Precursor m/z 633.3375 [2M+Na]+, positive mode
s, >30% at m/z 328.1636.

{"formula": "C16H23N3O3", "fragments": "328.1636 C16H23N3NaO3+", "instrument": "Bruker timsTOF Pro 2", "collision_energy": "20 eV", "ccs": "264.5"}
